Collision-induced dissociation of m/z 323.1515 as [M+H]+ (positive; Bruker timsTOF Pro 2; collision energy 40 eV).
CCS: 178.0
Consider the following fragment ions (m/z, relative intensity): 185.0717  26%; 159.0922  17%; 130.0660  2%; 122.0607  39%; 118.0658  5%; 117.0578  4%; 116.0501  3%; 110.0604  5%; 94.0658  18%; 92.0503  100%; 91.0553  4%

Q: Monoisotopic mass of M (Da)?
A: 322.1430
Q: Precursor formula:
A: C18H19N4O2+
Q: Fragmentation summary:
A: 185.0717 C11H9N2O+; 159.0922 C10H11N2+; 122.0607 C7H8NO+; 110.0604 C6H8NO+; 94.0658 C6H8N+; 92.0503 C6H6N+
Q: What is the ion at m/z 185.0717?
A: C11H9N2O+
Q: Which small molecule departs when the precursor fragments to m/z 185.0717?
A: C7H10N2O
Q: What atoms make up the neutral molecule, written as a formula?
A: C18H18N4O2
Q: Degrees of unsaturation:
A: 12
Q: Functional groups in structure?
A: amide, methoxy, benzene ring, pyridine, pyrazole
Q: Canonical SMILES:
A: COc1ncccc1CNC(=O)c1cc(C)n(-c2ccccc2)n1
Q: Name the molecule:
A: N-[(2-methoxypyridin-3-yl)methyl]-5-methyl-1-phenyl-1H-pyrazole-3-carboxamide
